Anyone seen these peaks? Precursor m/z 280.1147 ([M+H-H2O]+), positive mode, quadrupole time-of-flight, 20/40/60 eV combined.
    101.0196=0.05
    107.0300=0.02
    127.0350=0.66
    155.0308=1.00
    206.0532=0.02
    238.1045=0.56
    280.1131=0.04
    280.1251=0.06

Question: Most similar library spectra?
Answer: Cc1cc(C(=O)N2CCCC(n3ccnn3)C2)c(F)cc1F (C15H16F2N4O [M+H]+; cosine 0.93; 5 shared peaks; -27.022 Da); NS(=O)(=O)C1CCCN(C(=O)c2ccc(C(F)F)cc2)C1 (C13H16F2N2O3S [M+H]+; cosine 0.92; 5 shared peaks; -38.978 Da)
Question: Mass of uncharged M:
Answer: 297.1176
Question: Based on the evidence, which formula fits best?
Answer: C15H17F2NO3
Question: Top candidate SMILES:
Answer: O=C(O)CC1CCCCN1C(=O)c1ccc(C(F)F)cc1
Question: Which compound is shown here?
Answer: 2-{1-[4-(difluoromethyl)benzoyl]piperidin-2-yl}acetic acid
